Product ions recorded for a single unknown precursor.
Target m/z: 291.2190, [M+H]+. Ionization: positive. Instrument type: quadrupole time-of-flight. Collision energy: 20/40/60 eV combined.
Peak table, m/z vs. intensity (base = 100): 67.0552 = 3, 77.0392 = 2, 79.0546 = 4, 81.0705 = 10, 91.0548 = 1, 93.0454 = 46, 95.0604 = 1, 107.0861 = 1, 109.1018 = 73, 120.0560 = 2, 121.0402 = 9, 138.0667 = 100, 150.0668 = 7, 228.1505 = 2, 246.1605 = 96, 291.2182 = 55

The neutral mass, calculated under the [M+H]+ assumption, is 291.2190 - 1.0073 = 290.2117 Da.
8 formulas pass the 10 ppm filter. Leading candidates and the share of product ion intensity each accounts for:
C13H27FN4O2 -0.3 ppm, 51%
C14H31N2O2P -2.0 ppm, 51%
C16H26N4O +3.7 ppm, 99%
C9H23FN10 +9.0 ppm, 53%
Most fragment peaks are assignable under C16H26N4O, so it is kept (+3.7 ppm, RDBE 6).
The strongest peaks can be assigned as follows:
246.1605 C14H20N3O+, loss of dimethylamine or ethylamine (C2H7N)
150.0668 C7H8N3O+, loss of C9H19N
138.0667 C6H8N3O+, loss of C10H19N
121.0402 C6H5N2O+, loss of C10H22N2
109.1018 C8H13+, loss of C8H14N4O
93.0454 C5H5N2+, loss of C11H22N2O
81.0705 C6H9+, loss of C10H18N4O
Annotation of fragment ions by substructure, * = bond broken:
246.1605 *C1(CNC(=O)c2ccnc(C)n2)CCCCCC1
150.0668 *CNC(=O)c1ccnc(C)n1
138.0667 *NC(=O)c1ccnc(C)n1
121.0402 *C(=O)c1ccnc(C)n1
Solution: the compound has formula C16H26N4O and SMILES Cc1nccc(C(=O)NCC2(N(C)C)CCCCCC2)n1.
